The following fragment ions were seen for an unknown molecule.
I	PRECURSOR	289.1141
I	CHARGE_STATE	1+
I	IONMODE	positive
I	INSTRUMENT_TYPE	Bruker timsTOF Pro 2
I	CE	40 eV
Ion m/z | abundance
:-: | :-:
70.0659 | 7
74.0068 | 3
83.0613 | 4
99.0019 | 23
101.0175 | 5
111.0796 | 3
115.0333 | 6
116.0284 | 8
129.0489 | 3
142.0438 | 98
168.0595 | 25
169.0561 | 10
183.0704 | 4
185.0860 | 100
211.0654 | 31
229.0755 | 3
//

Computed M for [M+H]+: 289.1141 - 1.0073 = 288.1068
Formula: C11H17FN4O2S, +4.2 ppm, RDBE 5 (one of 37 candidates at 10 ppm).
Product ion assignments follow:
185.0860 C7H13N4S+, loss of C4H5FO2
168.0595 C7H10N3S+, loss of C4H8FNO2
142.0438 C5H8N3S+, loss of C6H10FNO2
83.0613 C4H7N2+, loss of C7H11FN2O2S
70.0659 C4H8N+, loss of C7H10FN3O2S
Annotated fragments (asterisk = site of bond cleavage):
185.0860 *N1CCN(c2nnc(C)s2)CC1
168.0595 *CCN(CC*)c1nnc(C)s1
83.0613 *N1CCN(*)CC1
In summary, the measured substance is C1CN(C(=O)OCCCF)CCN1c1nnc(C)s1, of composition C11H17FN4O2S.
